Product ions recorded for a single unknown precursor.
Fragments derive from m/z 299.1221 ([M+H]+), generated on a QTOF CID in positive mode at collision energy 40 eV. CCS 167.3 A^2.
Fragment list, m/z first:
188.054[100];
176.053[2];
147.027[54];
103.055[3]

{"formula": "C17H18N2OS", "smiles": "Cc1nc(-c2cccc(CNC(=O)C3CC=CC3)c2)cs1"}
